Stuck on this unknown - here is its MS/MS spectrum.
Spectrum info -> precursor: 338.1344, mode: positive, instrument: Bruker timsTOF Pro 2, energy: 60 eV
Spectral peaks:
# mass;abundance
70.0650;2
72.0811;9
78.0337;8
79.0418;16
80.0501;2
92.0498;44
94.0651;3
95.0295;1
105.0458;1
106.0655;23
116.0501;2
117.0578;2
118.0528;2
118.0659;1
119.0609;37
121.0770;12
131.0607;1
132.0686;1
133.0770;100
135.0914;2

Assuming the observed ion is [M+H]+, M is 338.1344 - 1.0073 = 337.1271 Da.
Accurate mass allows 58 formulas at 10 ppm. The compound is C16H20FN3O2S (+3.3 ppm, 8 rings plus double bonds).
Fragment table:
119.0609 C7H7N2+, loss of C9H14FNO2S
106.0655 C7H8N+, loss of C9H13FN2O2S
92.0498 C6H6N+, loss of C10H15FN2O2S
79.0418 C5H5N+, loss of C11H16FN2O2S
72.0811 C4H10N+, loss of C12H11FN2O2S
Proposed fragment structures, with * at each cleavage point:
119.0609 *CN(*)Cc1ccccn1
92.0498 *Cc1ccccn1
79.0418 *c1ccccn1
72.0811 *CCN(C)C
Structure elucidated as CN(C)CCN(Cc1ccccn1)S(=O)(=O)c1cccc(F)c1; its formula is C16H20FN3O2S.
